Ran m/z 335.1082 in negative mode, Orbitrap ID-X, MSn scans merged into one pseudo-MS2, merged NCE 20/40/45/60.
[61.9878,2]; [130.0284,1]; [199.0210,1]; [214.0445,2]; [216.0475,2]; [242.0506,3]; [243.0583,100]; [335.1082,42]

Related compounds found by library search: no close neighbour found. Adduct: [M-H]-. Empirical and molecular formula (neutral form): C17H16N6S. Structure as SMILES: CCc1nc(Nc2cnn(Cc3ccccn3)c2)c2ccsc2n1.
